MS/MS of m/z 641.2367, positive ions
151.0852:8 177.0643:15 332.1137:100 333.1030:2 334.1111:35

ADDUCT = [2M+Na]+
NEUTRAL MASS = 309.1244
FORMULA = C15H20ClN3O2
FRAGMENTS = 332.1137 C15H20ClN3NaO2+, 151.0852 C6H12N2NaO+
SMILES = CC(NC(=O)NCCN1CCCC1=O)c1ccc(Cl)cc1
INSTRUMENT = Bruker timsTOF Pro 2
COLLISION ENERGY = 60 eV
CCS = 243.5
